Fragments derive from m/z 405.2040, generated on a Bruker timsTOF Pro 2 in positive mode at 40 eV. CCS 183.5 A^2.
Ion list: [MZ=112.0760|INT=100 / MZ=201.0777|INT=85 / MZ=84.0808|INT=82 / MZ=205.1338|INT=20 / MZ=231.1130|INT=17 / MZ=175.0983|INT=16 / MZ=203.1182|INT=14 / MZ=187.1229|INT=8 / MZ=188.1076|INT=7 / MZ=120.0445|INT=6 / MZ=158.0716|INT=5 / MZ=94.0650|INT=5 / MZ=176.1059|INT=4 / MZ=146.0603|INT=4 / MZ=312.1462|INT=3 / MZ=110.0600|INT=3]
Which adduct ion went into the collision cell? [M+H]+. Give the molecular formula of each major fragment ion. 231.1130 C13H15N2O2+; 205.1338 C12H17N2O+; 203.1182 C12H15N2O+; 201.0777 C10H9N4O+; 187.1229 C12H15N2+; 175.0983 C9H11N4+; 112.0760 C6H10NO+; 84.0808 C5H10N+. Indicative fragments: 84.0808 = tetrahydropyridinium (piperidine type). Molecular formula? C22H24N6O2. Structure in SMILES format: O=C(Nc1ccccc1)C1CCCN(C(=O)NCc2ccnc(-n3cccn3)c2)C1.
